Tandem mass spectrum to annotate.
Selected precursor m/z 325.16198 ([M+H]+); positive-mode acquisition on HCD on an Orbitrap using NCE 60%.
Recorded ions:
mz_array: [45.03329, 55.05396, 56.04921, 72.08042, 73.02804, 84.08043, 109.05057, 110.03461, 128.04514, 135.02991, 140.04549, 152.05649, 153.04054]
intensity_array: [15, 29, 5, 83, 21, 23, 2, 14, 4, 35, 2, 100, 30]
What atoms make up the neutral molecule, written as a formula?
C13H20N6O4
Chemical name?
Valacyclovir
Inferred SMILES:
n1c(N)[nH]c2c(ncn2COCCOC(=O)C(N)C(C)C)c1=O
